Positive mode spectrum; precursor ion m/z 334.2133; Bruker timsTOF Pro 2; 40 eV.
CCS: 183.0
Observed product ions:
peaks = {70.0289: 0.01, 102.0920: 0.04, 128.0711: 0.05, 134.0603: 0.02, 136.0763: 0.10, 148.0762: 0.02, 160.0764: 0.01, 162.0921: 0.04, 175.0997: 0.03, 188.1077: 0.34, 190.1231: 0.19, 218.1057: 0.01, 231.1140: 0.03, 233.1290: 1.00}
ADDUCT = [M+H]+
FORMULA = C18H27N3O3
SMILES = COc1cccc(N2CCC(CNC(=O)N3CCOC(C)C3)C2)c1
